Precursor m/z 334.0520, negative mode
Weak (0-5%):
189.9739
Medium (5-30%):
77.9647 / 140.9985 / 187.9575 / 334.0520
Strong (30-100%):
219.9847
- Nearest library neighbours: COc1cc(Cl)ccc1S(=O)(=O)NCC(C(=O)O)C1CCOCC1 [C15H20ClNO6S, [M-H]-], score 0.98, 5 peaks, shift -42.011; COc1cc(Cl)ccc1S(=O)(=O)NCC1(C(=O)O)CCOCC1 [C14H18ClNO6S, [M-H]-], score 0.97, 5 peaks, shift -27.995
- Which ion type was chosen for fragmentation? [M-H]-
- What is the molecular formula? C13H18ClNO5S
- Which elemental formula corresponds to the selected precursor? C13H17ClNO5S-
- Main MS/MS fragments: 219.9847 C7H7ClNO3S-; 187.9575 C6H3ClNO2S-; 77.9647 NO2S-
- Moieties: carboxylic acid, methoxy, sulfonamide, benzene ring, aryl chloride
- Give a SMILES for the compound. COc1cc(Cl)ccc1S(=O)(=O)NCC(C(=O)O)C(C)C
- Which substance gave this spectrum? 2-[(4-chloro-2-methoxybenzenesulfonamido)methyl]-3-methylbutanoic acid
- Which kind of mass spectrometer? Bruker timsTOF Pro 2
- Collision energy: stepped 20/40/60 eV
- Collision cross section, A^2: 170.4
